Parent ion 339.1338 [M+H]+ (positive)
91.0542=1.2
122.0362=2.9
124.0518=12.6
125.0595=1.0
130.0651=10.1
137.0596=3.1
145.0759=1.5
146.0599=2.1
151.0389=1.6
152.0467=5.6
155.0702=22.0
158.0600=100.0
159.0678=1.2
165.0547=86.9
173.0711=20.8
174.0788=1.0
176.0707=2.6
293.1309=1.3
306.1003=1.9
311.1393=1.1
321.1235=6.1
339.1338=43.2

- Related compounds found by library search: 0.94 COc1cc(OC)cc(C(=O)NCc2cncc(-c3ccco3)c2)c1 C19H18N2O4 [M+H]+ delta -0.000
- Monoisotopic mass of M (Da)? 338.1267
- Which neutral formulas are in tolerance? C19H18N2O4 (-0.4 ppm), C11H20ClFN6O3 (-1.2 ppm), C13H23ClF4O3 (-2.0 ppm), C19H21ClF2O (+4.8 ppm); 35 CHNOPSFCl formulas within 5 ppm
- Which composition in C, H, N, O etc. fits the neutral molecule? C19H18N2O4
- Ion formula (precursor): C19H19N2O4+
- Exercise: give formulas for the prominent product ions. 321.1235 C19H17N2O3+, 173.0711 C10H9N2O+, 165.0547 C9H9O3+, 158.0600 C10H8NO+, 152.0467 C8H8O3+, 137.0596 C8H9O2+, 130.0651 C9H8N+, 124.0518 C7H8O2+
- Which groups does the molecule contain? amide, methoxy, benzene ring, pyridine, furan
- Propose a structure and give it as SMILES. COc1cc(OC)cc(C(=O)NCc2ccc(-c3ccoc3)nc2)c1
- Instrument: Orbitrap ID-X
- Which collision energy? NCE 45%
